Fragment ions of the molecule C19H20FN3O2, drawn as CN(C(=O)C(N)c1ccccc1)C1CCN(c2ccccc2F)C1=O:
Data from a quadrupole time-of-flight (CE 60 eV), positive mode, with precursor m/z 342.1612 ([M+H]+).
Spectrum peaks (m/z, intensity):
High (over 30%) | 124.056 [C7H7FN+], 122.040 [C7H5FN+], 106.065 [C7H8N+], 79.054 [C6H7+]
Mid (5 to 30%) | 150.071 [C9H9FN+], 120.081 [C8H10N+], 91.054 [C7H7+], 77.039 [C6H5+]
Low (up to 5%) | 191.097 [C11H12FN2+], 142.066 [C10H8N+], 135.048 [C8H6FN+], 130.065 [C9H8N+], 109.045 [C7H6F+], 95.030 [C6H4F+]
Ion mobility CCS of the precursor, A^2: 182.9
